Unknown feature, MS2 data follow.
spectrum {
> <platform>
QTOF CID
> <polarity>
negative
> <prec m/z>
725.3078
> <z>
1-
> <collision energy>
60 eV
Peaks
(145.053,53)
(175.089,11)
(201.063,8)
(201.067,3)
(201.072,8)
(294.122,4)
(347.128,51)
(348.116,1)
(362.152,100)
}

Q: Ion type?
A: [2M-H]-
Q: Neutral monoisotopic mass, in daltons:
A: 363.1583
Q: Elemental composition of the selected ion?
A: C42H41N6O6-
Q: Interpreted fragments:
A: 362.152 C21H20N3O3-; 175.089 C10H11N2O-
Q: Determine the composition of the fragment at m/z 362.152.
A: C21H20N3O3-
Q: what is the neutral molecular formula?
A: C21H21N3O3
Q: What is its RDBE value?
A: 13
Q: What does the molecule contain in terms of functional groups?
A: amide; methoxy; benzene ring; indole
Q: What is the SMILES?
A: COc1ccc2[nH]cc(CC(=O)Nc3cccc(NC(=O)C4CC4)c3)c2c1
Q: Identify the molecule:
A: N-{3-[2-(5-methoxy-1H-indol-3-yl)acetamido]phenyl}cyclopropanecarboxamide
